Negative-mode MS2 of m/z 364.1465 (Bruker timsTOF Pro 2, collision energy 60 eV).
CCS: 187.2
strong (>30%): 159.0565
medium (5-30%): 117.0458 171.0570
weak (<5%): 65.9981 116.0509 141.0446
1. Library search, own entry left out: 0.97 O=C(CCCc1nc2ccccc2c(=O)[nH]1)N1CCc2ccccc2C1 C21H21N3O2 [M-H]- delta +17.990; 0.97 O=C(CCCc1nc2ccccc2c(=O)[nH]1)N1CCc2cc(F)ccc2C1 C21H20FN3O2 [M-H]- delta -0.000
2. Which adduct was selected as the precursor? [M-H]-
3. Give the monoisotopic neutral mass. 365.1540
4. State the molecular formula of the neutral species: C21H20FN3O2
5. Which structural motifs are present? amide; benzene ring; pyrimidine; aryl fluoride
6. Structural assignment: O=C(CCCc1nc2ccccc2c(=O)[nH]1)N1CCc2ccc(F)cc2C1
